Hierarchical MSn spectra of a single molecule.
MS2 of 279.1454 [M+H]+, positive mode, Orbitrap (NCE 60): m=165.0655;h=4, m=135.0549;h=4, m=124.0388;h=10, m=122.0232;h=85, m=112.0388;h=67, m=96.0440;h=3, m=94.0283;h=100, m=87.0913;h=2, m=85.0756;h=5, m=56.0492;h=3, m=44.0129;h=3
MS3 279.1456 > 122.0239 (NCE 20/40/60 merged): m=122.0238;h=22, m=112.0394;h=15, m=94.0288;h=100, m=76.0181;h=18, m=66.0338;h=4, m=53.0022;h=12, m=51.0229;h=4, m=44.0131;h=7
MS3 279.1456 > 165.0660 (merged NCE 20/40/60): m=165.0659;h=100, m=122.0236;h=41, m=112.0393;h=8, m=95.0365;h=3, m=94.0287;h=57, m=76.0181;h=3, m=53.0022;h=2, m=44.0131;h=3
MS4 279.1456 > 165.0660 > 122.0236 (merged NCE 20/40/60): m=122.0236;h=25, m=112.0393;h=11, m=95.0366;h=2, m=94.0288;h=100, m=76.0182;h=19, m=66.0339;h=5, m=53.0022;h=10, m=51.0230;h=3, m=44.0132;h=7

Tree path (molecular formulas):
C13H19N4O3+ -(C7H15N3O)-> C6H4NO2+
C13H19N4O3+ -(C5H10N2O)-> C8H9N2O2+ -(C2H5N)-> C6H4NO2+
Molecular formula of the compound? C13H18N4O3. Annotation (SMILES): CCNC(=O)N1CCN(C(=O)c2cncc(O)c2)CC1.
